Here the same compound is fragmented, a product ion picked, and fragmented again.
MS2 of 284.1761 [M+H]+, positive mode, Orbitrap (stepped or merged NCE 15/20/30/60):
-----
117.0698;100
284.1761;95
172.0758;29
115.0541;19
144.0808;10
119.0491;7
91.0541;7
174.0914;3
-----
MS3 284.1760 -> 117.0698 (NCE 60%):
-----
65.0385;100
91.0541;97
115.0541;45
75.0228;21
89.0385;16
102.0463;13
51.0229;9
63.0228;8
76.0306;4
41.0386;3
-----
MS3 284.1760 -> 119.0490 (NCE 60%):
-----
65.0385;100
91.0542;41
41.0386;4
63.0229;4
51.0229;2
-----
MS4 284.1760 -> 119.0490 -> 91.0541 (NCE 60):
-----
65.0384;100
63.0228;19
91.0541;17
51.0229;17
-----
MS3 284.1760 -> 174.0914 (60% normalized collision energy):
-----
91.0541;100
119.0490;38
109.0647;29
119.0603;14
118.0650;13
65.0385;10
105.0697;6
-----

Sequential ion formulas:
C17H22N3O+ -(C6H10N2)-> C11H12NO+
Formula	C17H21N3O
Smiles	Cc1ccc(-c2nc(CN3CC4CNCC4C3)co2)cc1
